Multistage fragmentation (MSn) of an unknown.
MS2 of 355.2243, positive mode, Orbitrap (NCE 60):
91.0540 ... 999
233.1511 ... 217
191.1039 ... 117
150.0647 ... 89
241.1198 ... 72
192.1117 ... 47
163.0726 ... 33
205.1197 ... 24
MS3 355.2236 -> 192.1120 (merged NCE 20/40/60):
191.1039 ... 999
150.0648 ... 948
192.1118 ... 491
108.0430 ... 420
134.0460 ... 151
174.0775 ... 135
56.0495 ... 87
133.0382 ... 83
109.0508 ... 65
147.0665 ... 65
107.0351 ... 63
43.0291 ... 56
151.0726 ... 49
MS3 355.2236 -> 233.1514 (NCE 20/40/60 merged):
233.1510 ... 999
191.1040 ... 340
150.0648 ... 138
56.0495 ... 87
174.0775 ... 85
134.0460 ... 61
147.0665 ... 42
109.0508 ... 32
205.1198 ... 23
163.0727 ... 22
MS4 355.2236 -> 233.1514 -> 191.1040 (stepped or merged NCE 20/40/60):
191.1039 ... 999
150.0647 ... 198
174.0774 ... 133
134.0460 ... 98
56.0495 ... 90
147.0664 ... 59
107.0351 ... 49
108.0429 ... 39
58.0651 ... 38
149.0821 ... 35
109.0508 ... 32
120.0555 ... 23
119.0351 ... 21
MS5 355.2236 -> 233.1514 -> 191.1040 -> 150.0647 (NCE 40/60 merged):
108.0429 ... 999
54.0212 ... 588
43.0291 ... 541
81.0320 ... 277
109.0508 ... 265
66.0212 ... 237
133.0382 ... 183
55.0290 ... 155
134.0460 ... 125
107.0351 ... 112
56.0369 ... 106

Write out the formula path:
C19H27N6O+ -(C11H15O)-> C8H12N6+
C19H27N6O+ -(C8H10O)-> C11H17N6+ -(C3H6)-> C8H11N6+ -(C3H5)-> C5H6N6+
ADDUCT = [M+H]+
FORMULA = C19H26N6O
CLASS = Imidazopyrimidines / Purines and purine derivatives
NP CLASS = Alkaloids > Pseudoalkaloids > Phenylalanine-derived alkaloids
SMILES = CCC(CO)Nc1nc(NCc2ccccc2)c2ncn(C(C)C)c2n1
NAME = roscovitine
